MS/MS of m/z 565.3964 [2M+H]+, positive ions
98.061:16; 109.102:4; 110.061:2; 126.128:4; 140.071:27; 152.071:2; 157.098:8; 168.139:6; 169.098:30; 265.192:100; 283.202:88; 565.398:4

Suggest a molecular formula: C15H26N2O3. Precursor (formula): C30H53N4O6+. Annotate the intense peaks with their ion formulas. 283.202 C15H27N2O3+; 265.192 C15H25N2O2+; 169.098 C8H13N2O2+; 140.071 C7H10NO2+; 98.061 C5H8NO+. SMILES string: CC1(C)CCCC1(O)CNC(=O)CC1CCCC(=O)N1. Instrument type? Bruker timsTOF Pro 2. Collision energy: 20/40/60 eV combined. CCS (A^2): 234.8.
